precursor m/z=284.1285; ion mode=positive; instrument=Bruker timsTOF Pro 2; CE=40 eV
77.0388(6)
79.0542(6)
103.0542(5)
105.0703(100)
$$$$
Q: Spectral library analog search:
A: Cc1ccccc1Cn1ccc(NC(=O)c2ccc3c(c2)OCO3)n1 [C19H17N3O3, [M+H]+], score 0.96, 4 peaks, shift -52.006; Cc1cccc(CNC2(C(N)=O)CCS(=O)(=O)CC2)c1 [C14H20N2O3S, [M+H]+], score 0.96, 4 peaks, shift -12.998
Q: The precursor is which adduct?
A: [M+H]+
Q: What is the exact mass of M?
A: 283.1208
Q: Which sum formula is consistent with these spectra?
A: C17H17NO3
Q: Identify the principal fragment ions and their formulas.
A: 105.0703 C8H9+, 103.0542 C8H7+, 79.0542 C6H7+, 77.0388 C6H5+
Q: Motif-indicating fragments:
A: 77.0388 = phenyl
Q: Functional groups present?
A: ester, benzene ring, pyridine
Q: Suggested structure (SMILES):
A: Cc1cccc(COC(=O)c2cc3c([nH]c2=O)CCC3)c1
Q: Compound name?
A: (3-methylphenyl)methyl 2-oxo-1H,2H,5H,6H,7H-cyclopenta[b]pyridine-3-carboxylate
